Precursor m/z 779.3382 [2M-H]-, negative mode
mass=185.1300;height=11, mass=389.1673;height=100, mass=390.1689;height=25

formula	C19H26N4O3S
instrument	Bruker timsTOF Pro 2
collision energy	40 eV
ccs	275.5
